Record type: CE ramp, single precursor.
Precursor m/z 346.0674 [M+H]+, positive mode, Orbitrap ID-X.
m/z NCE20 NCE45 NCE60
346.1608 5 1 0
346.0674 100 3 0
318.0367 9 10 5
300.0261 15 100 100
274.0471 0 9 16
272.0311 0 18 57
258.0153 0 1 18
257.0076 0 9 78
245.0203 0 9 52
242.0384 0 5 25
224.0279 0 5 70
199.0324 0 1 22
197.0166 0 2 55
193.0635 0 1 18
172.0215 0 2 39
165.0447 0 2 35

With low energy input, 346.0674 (C16H16N3O2S2+) is the prominent product ion; with high energy input, 300.0261 (C14H10N3OS2+) is.
Fragments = 318.0367 C14H12N3O2S2+; 300.0261 C14H10N3OS2+; 274.0471 C13H12N3S2+; 272.0311 C13H10N3S2+; 258.0153 C12H8N3S2+; 242.0384 C12H8N3OS+; 224.0279 C12H6N3S+
Formula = C16H15N3O2S2
Smiles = CCOC(=O)c1sc2nc(SC)nc(-c3ccccc3)c2c1N
